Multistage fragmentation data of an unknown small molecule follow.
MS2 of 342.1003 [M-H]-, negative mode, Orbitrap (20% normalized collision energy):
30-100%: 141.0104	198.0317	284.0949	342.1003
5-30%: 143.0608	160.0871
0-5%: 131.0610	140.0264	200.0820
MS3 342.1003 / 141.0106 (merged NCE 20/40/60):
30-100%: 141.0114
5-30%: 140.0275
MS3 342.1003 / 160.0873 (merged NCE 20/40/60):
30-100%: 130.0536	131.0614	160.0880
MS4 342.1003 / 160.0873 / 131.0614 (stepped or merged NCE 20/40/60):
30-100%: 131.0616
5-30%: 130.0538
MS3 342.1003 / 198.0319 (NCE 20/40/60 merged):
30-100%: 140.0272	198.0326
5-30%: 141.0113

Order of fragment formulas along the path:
C18H17ClN3O2-, minus C11H11N3O gives C7H6ClO-
C18H17ClN3O2-, minus C9H7ClO2 gives C9H10N3-, minus CH3N gives C8H7N2-
C18H17ClN3O2-, minus C9H8N2 gives C9H9ClNO2-
Question: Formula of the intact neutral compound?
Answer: C18H18ClN3O2
Question: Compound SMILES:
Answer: Cc1cc(Cl)ccc1OCC(=O)NCCc1nc2ccccc2[nH]1
Question: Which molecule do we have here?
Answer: N-[2-(1H-benzimidazol-2-yl)ethyl]-2-(4-chloro-2-methylphenoxy)acetamide
